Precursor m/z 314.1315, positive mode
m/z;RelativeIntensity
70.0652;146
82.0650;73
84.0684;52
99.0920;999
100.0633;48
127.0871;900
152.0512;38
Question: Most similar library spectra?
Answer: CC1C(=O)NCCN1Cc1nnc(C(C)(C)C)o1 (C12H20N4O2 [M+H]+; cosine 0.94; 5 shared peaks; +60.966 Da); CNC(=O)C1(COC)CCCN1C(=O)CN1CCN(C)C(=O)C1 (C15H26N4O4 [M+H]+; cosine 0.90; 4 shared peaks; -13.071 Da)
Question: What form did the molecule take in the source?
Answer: [M+H]+
Question: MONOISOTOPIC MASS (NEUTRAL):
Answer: 313.1238
Question: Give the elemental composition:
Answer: C14H17F2N3O3
Question: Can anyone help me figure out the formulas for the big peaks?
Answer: 127.0871 C6H11N2O+; 99.0920 C5H11N2+; 70.0652 C4H8N+
Question: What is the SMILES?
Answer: CC(C(=O)Nc1ccc(OC(F)F)cc1)N1CCNC(=O)C1
Question: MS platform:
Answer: Bruker timsTOF Pro 2
Question: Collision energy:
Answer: 40 eV
Question: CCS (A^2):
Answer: 171.7
